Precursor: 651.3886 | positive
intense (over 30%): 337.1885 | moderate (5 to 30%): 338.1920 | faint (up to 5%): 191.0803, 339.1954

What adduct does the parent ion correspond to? [2M+Na]+
Neutral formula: C19H26N2O2
Formula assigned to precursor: C38H52N4NaO4+
What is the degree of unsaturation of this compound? 8
Contained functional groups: amide; tertiary amine; benzene ring; furan
Inferred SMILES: N(C(=O)c1ccc(CN(C)C)o1)C(C)(CCC)c1ccccc1
Record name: 5-[(dimethylamino)methyl]-N-(2-phenylpentan-2-yl)furan-2-carboxamide
Instrument: Bruker timsTOF Pro 2
Collision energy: 20/40/60 eV combined
Collision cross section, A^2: 256.0
